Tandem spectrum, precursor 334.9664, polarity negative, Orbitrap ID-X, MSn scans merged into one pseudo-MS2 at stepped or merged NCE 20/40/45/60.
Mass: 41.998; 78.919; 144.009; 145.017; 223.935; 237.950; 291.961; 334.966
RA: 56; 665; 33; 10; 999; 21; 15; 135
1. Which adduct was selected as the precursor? [M-H]-
2. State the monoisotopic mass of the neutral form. 335.9746
3. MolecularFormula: C13H9BrN2O4
4. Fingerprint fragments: 78.919 = bromide; 41.998 = cyanate
5. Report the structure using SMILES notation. O=C1CCC(N2C(=O)c3ccc(Br)cc3C2=O)C(=O)N1
